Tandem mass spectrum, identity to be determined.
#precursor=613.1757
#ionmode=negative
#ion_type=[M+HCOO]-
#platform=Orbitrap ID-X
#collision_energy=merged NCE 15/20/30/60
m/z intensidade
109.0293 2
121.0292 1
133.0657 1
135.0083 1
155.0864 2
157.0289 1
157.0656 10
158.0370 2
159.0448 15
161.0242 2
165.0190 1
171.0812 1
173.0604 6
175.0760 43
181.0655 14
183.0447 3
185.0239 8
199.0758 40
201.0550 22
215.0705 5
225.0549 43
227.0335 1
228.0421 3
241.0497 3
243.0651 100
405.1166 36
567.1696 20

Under [M+HCOO]-, neutral M equals 613.1757 - 44.9982 = 568.1775 Da.
A 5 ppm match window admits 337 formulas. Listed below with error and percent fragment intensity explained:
C34H24F4N2O2 +0.2 ppm, 100%
C23H32N6O7S2 +0.2 ppm, 100%
C32H21FN8O2 +0.6 ppm, 100%
C27H33FO10S -0.6 ppm, 100%
C26H32O14 -3.0 ppm, 100%
Coverage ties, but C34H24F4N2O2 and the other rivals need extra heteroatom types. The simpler C26H32O14 is right (-3.0 ppm; RDBE 11).
Diagnostic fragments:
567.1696 C26H31O14-, loss of formic acid from the adduct (CH2O2)
405.1166 C20H21O9-, loss of C7H12O7
243.0651 C14H11O4-, loss of C13H22O12
225.0549 C14H9O3-, loss of C13H24O13
201.0550 C12H9O3-, loss of C15H24O13
199.0758 C13H11O2-, loss of C14H22O14
159.0448 C10H7O2-, loss of C17H26O14
Putative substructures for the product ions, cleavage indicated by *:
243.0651 *Oc1cc(O)cc(C=Cc2ccc(O*)cc2O)c1
Biosynthetic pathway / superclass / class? Shikimates and Phenylpropanoids; Stilbenoids; Monomeric stilbenes
The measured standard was Mulberroside A (C26H32O14), SMILES OCC1OC(Oc2cc(O)cc(C=Cc3ccc(OC4OC(CO)C(O)C(O)C4O)cc3O)c2)C(O)C(O)C1O.
